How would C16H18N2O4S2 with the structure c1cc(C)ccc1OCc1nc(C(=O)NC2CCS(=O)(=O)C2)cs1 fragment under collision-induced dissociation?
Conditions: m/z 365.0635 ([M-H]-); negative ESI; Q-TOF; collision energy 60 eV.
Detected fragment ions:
faint [≤ 5 %]: 106.0427 / 70.9845 | moderate [5–30 %]: 140.0046 / 78.9867 / 96.0460 | intense [> 30 %]: 107.0511 / 63.9631
Collision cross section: 194.2
